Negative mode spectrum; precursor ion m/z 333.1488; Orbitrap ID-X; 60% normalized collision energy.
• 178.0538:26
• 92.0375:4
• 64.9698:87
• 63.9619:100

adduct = [M-H]-
candidate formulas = C14H26N2O5S (-0.5 ppm), C15H19FN6O2 (+2.2 ppm), C15H22N6OS (-4.5 ppm); 24 CHNOPSFCl formulas within 5 ppm
formula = C14H26N2O5S
fragments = 178.0538 C6H12NO3S-, 64.9698 HO2S-, 63.9619 O2S-
smiles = CC1(C)CCN(S(=O)(=O)N2CCOC(C)(C)C2)C(C(=O)O)C1
